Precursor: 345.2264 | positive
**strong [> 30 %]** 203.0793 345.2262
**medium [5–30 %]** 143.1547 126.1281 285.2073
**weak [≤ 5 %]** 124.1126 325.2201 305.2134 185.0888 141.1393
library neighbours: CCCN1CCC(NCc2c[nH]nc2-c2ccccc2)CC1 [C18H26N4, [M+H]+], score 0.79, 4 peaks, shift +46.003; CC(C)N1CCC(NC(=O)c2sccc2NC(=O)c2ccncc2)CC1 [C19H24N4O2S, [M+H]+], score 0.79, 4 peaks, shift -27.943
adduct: [M+H]+
neutral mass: 344.2188
formula: C17H27F3N4
precursor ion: C17H28F3N4+
fragments: 285.2073 C17H25N4+; 203.0793 C9H10F3N2+; 143.1547 C8H19N2+; 126.1281 C8H16N+; 124.1126 C8H14N+
smiles: N1(C)CCC(C)(CNCc2c(C(F)(F)F)nc3n2CCCC3)CC1
instrument: Bruker timsTOF Pro 2
collision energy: 20 eV
ccs: 175.8
